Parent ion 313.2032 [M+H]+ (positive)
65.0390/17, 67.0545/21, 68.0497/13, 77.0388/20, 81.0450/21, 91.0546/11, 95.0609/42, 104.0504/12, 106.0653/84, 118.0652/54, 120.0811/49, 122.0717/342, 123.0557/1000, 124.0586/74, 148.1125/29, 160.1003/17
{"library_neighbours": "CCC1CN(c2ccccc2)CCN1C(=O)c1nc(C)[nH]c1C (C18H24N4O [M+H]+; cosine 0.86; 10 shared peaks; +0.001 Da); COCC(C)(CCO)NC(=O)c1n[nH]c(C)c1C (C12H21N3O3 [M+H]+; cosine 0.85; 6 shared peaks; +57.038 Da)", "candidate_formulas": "C15H25FN4O2 (-0.7 ppm), C16H29N2O2P (-2.4 ppm), C18H24N4O (+2.9 ppm), C12H26F2N4O3 (-4.4 ppm), C14H30ClFN2O2 (-6.6 ppm); 19 CHNOPSFCl formulas within 10 ppm", "formula": "C18H24N4O", "diagnostic_ions": "77.0388 = phenyl", "rdbe": "9", "groups": "amide, aniline nitrogen, benzene ring, piperazine, pyrazole", "smiles": "CCC1CN(c2ccccc2)CCN1C(=O)c1n[nH]c(C)c1C", "instrument": "Bruker timsTOF Pro 2", "collision_energy": "60 eV", "ccs": "179.4"}
